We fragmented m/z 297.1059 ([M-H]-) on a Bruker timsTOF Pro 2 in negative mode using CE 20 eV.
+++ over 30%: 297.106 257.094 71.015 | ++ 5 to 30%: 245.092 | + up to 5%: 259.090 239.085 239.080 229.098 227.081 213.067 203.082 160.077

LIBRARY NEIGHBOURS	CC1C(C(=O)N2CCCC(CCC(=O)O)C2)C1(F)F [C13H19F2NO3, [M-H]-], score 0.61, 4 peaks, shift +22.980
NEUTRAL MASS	298.1129
CANDIDATE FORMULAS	C14H16F2N2O3 (+0.9 ppm), C14H19FN2O2S (-6.5 ppm), C12H16ClFN6 (+7.6 ppm), C7H19FN8S2 (-8.8 ppm); 38 CHNOPSFCl formulas within 10 ppm
FORMULA	C14H16F2N2O3
SMILES	CN1C(=O)CCc2cc(C(=O)NCC(O)C(F)F)ccc21
